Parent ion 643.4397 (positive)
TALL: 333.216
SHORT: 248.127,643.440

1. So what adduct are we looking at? [2M+Na]+
2. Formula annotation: C17H30N2O3
3. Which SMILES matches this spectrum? O=C(CC1CCCO1)N1CCC(O)(CN2CCCCC2)CC1
4. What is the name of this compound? 1-{4-hydroxy-4-[(piperidin-1-yl)methyl]piperidin-1-yl}-2-(oxolan-2-yl)ethan-1-one
5. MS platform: Bruker timsTOF Pro 2
6. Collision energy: 20/40/60 eV combined
7. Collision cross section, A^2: 274.9
